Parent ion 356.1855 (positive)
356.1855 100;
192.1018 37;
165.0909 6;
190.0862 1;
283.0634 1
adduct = [M+H]+
candidate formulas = C21H25NO4 (-0.4 ppm), C13H29N3O6S (+1.5 ppm), C16H26ClN5O2 (+2.0 ppm), C11H27Cl2N9 (+4.4 ppm); 22 CHNOPSFCl formulas within 5 ppm
formula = C21H25NO4
smiles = COc1cc2c(cc1OC)C1Cc3ccc(OC)c(OC)c3CN1CC2
name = Rotundine
main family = Papaveraceae
instrument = Orbitrap ID-X
collision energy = NCE 20%
